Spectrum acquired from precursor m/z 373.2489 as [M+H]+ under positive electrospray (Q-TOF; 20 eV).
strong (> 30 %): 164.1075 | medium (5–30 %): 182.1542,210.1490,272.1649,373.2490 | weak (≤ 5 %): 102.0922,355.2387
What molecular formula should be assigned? C22H32N2O3
Main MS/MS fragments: 272.1649 C17H22NO2+, 210.1490 C12H20NO2+, 182.1542 C11H20NO+, 164.1075 C10H14NO+
Output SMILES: CC1CCN(C(=O)C2CCC(NC(=O)C(C)(C)C)CC2)c2c(O)cccc21
